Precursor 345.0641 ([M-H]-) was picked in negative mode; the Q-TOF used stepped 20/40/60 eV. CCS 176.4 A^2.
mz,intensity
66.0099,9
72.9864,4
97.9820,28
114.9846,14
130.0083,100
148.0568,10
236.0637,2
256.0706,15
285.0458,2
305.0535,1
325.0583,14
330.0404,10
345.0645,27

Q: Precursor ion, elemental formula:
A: C13H12F3N4O2S-
Q: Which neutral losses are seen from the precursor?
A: CH3 (a methyl radical) to 330.0404, FH (hydrogen fluoride) to 325.0583
Q: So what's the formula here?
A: C13H13F3N4O2S
Q: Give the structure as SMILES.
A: COc1nnc(NC(=O)NCc2ccccc2CC(F)(F)F)s1
